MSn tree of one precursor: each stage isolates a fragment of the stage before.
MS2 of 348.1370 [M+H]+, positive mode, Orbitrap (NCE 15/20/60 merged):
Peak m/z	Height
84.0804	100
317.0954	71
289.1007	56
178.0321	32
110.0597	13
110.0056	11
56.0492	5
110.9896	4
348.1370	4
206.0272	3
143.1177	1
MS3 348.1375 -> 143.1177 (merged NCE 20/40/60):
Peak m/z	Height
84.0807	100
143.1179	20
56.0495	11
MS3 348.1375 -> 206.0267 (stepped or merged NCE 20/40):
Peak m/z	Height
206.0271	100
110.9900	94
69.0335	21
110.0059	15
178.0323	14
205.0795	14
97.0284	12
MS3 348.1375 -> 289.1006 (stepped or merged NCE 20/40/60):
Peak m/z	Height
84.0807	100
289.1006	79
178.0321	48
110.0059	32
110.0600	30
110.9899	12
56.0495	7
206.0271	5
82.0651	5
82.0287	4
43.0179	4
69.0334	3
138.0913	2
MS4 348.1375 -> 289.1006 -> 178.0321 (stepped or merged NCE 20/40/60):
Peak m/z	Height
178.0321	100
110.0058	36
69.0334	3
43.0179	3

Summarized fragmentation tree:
C17H22N3O3S+ -(C10H7NO2S)-> C7H15N2O+
C17H22N3O3S+ -(C7H14N2O)-> C10H8NO2S+
C17H22N3O3S+ -(C2H5NO)-> C15H17N2O2S+ -(C6H9NO)-> C9H8NOS+
formula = C17H21N3O3S
smiles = CNC(=O)C1CCCCN1C(=O)Cc1nc(-c2ccsc2)oc1C
